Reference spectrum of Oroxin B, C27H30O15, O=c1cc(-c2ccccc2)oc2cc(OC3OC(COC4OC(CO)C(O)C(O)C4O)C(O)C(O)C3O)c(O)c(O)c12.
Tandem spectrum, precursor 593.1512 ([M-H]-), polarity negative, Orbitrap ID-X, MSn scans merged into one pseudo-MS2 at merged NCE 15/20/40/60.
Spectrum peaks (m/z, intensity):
above 30% of base peak: 269.044
5-30%: 65.003 136.988 139.004 169.066 197.060 223.039 241.050 251.034 593.150
below 5%: 167.050 171.045
